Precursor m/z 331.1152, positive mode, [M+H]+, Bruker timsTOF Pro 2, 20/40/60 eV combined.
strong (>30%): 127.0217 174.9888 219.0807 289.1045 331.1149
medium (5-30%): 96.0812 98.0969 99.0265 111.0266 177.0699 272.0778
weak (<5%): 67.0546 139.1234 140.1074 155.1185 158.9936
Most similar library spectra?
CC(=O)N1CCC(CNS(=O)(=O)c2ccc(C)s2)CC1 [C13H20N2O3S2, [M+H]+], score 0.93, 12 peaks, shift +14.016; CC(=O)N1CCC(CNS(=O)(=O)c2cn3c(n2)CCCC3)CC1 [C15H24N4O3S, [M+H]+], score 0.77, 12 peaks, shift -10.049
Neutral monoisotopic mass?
330.1072
Candidate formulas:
C10H19FN2O9 (+1.4 ppm), C14H22N2O3S2 (+2.2 ppm), C17H18F4S (+4.2 ppm); 69 CHNOPSFCl formulas within 10 ppm
Anyone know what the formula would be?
C14H22N2O3S2
What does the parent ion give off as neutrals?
C2H2O (ketene) to 289.1045
Deduced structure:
CC(=O)N1CCC(CNS(=O)(=O)c2cc(C)c(C)s2)CC1
